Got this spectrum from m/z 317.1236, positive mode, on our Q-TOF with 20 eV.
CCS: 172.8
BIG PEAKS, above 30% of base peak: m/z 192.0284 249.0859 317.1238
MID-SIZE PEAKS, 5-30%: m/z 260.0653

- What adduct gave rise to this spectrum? [M+H]+
- Formula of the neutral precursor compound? C16H17FN4S
- Predicted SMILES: c1cnn(CC(C)NCc2csc(-c3ccccc3F)n2)c1
